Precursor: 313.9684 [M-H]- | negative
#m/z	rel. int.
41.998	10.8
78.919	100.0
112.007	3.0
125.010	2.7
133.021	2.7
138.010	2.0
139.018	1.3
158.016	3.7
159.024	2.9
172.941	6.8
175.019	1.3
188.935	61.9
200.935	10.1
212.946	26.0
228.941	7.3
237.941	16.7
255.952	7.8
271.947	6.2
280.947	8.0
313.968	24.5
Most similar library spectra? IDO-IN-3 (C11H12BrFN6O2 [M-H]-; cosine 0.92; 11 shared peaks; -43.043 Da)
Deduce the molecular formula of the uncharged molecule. C9H7BrFN5O2
What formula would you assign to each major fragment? 280.947 C9H3BrFN4O-; 237.941 C8H2BrFN3-; 228.941 C7H3BrFN2O-; 212.946 C7H3BrFN2-; 172.941 C6H3BrF-; 78.919 Br-; 41.998 CNO-
In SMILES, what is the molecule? Nc1nonc1C(=Nc1ccc(F)c(Br)c1)NO
Which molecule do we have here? IDO-IN-1
Instrument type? Orbitrap ID-X, MSn scans merged into one pseudo-MS2
CE: NCE 20/30/40/60 merged
